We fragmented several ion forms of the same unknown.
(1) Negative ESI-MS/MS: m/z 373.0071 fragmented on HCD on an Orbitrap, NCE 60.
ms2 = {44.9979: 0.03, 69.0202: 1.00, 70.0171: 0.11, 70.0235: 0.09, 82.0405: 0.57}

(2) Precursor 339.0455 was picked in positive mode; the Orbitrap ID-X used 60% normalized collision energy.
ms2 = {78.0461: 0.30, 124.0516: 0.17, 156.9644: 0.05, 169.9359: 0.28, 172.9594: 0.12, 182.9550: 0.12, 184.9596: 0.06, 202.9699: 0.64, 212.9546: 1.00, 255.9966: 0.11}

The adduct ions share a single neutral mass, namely 338.0377 from 373.0071 as [M+Cl]-, 338.0382 from 339.0455 as [M+H]+.
- Empirical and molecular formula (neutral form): C13H15BrN4O2
- Main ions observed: from the [M+H]+ precursor, 255.9966 C10H11BrNO2+, 212.9546 C8H6BrO2+, 184.9596 C7H6BrO+, 172.9594 C6H6BrO+, 78.0461 C6H6+
- Deduced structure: COc1cc(Br)cc(C(=O)NCCn2cnnc2C)c1
